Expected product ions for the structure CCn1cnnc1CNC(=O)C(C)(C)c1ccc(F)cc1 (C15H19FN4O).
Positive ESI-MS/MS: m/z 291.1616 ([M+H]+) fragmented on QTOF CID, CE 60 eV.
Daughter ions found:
ProductMz  int  annotation
109.045  1000  C7H6F+
70.040  148  C2H4N3+
98.072  130  C4H8N3+
83.029  67
137.077  56  C9H10F+
110.072  29
97.045  26  C6H6F+
82.040  25  C3H4N3+
Ion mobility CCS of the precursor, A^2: 169.2
